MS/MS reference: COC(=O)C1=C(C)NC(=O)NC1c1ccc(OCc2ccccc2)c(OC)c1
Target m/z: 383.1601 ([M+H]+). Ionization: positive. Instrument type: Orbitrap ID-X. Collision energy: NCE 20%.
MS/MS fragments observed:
91.054  1.00, 263.106  0.48, 169.061  0.24,
383.160  0.12, 323.128  0.12, 291.102  0.10,
308.128  0.09, 231.081  0.05, 340.154  0.05,
295.133  0.05, 242.118  0.02, 259.075  0.02
